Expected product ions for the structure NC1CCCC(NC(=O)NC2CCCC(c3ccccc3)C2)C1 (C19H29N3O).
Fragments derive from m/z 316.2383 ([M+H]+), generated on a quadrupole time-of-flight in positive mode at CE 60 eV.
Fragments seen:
Small [≤ 5 %]: 77.0395 [C6H5+] 115.0553 [C9H7+]. Medium [5–30 %]: 79.0552 [C6H7+] 98.0970 [C6H12N+] 141.1033 [C7H13N2O+] 117.0703 [C9H9+]. Large [> 30 %]: 91.0546 [C7H7+] 81.0706 [C6H9+].
CCS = 186.0
